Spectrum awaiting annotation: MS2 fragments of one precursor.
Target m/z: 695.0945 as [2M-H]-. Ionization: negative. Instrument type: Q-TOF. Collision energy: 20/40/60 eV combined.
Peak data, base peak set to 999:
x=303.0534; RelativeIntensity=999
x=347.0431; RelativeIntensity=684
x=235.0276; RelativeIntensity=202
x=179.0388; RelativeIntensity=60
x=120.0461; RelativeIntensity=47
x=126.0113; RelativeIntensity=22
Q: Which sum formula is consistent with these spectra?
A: C16H13ClN2O5
Q: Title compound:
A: 5-{[1-(2-chlorophenyl)-2-oxopyrrolidin-3-yl]carbamoyl}furan-2-carboxylic acid
Q: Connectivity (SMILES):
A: c1cc(C(=O)NC2CCN(c3ccccc3Cl)C2=O)oc1C(=O)O
